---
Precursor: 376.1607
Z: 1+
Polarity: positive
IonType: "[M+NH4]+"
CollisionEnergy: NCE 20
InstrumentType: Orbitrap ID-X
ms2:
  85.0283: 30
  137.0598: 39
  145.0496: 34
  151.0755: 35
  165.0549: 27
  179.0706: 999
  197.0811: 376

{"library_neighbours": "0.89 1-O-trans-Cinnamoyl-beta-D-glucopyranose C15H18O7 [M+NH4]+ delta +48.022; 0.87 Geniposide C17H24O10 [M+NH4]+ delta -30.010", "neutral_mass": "358.1264", "formula": "C16H22O9", "fragments": "197.0811 C10H13O4+; 179.0706 C10H11O3+; 137.0598 C8H9O2+", "rdbe": "6", "smiles": "c1(OC2OC(CO)C(O)C(O)C2O)cccc(CCC(=O)O)c1OC"}
